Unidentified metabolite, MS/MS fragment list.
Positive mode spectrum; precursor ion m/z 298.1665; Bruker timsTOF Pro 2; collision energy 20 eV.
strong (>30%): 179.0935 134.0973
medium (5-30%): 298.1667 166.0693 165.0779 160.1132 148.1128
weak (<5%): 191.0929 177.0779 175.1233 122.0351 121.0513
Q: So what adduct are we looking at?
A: [M+H]+
Q: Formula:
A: C16H19N5O
Q: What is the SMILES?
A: O=C(c1nccnc1N)N1Cc2ccccc2N(C)CC1C
